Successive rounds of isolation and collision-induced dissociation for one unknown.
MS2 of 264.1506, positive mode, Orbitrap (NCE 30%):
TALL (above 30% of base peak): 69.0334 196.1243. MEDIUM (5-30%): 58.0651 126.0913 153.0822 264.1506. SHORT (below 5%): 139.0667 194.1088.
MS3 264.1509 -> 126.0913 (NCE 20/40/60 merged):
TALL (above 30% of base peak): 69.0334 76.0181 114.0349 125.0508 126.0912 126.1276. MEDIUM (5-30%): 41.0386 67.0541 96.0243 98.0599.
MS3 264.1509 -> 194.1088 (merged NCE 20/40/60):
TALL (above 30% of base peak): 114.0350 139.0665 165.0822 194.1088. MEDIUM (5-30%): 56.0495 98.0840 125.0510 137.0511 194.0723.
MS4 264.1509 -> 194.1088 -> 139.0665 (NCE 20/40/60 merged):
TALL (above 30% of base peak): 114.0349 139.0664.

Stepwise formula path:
C14H19FN3O+ -(C7H7FN2)-> C7H12NO+
C14H19FN3O+ -(C4H6O)-> C10H13FN3+ -(C3H5N)-> C7H8FN2+
- Which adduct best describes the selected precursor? [M+H]+
- Which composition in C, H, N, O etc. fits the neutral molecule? C14H18FN3O
- Can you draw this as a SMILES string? O=C(C1CC1)N1CCCN(c2cccc(F)n2)CC1
